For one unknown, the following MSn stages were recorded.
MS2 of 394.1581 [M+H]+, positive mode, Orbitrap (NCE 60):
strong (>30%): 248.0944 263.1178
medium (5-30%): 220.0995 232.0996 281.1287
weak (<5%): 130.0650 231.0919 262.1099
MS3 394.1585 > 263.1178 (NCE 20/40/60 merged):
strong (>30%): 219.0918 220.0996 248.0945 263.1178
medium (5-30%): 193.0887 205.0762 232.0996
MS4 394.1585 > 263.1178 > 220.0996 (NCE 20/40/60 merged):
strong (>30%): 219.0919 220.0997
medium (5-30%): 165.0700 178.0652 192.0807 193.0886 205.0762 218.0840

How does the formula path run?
C22H24N3O2S+ -(C5H9NOS)-> C17H15N2O+ -(C2H3O)-> C15H12N2+
Question: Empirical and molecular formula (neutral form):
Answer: C22H23N3O2S
Question: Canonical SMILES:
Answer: COc1cccc(Nc2cc(C(=O)N3CCSCC3)nc3ccc(C)cc23)c1
Question: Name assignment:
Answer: N-(3-METHOXYPHENYL)-6-METHYL-2-(THIOMORPHOLINE-4-CARBONYL)QUINOLIN-4-AMINE
